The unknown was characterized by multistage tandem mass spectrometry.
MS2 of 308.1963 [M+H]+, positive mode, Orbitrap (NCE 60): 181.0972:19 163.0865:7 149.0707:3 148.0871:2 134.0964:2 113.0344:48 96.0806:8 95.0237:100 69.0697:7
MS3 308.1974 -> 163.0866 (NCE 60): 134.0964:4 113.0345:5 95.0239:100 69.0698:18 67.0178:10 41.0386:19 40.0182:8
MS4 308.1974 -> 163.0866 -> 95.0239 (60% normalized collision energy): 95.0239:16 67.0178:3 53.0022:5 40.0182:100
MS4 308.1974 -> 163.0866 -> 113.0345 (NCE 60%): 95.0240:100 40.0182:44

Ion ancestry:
C16H26N3O3+ -(C7H15NO2)-> C9H11N2O+ -(C5H8)-> C4H3N2O+
Q: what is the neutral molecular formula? C16H25N3O3. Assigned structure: N1(C(=O)c2ccn(C3CCCC3)n2)CCC(O)(COC)CC1. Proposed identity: 1-(1-cyclopentyl-1H-pyrazole-3-carbonyl)-4-(methoxymethyl)piperidin-4-ol.
